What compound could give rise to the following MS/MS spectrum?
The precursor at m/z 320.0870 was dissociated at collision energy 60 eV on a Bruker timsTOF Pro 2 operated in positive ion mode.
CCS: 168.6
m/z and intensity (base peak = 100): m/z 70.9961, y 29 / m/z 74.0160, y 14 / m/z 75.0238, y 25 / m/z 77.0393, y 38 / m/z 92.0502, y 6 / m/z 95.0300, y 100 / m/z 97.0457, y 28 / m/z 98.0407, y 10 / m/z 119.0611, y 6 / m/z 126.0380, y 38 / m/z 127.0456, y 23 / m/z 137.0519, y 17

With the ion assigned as [M+H]+, the free molecule has mass 320.0870 - 1.0073 = 319.0797.
64 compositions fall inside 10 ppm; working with C15H14FN3O2S (+2.0 ppm; RDBE 10).
Fragment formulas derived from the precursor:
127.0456 C6H9NS+, loss of C9H6FN2O2
97.0457 C6H6F+, loss of C9H9N3O2S
95.0300 C6H4F+, loss of C9H11N3O2S
Product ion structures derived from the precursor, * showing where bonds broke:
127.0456 *Cc1csc(CC)n1
97.0457 *c1ccccc1F
95.0300 *c1ccccc1F
Structure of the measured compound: 5-[(2-ethyl-1,3-thiazol-4-yl)methyl]-3-[(2-fluorophenoxy)methyl]-1,2,4-oxadiazole, C15H14FN3O2S, CCc1nc(Cc2nc(COc3ccccc3F)no2)cs1.
